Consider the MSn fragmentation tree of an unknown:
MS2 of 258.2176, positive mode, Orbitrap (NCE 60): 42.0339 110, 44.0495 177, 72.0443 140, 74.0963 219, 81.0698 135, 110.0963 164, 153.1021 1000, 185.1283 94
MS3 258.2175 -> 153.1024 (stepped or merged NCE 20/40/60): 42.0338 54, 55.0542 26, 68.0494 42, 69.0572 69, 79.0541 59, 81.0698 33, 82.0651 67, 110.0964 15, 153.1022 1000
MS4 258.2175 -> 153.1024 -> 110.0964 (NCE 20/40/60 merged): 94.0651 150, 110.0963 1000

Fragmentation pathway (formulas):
C13H28N3O2+ -(C5H15NO)-> C8H13N2O+ -(CHNO)-> C7H12N+
1. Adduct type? [M+H]+
2. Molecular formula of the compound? C13H27N3O2
3. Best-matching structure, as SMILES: N(CC1(COC)CCNCC1)C(=O)N(CC)CC
